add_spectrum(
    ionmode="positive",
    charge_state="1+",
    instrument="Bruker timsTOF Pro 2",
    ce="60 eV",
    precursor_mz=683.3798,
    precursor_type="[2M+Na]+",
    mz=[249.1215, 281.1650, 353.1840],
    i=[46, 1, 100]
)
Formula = C19H26N2O3
Fragments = 353.1840 C19H26N2NaO3+, 249.1215 C11H18N2NaO3+
Rdbe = 8
Smiles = CCOC(=O)N1CCCC(C(=O)NC2CCC2c2ccccc2)C1
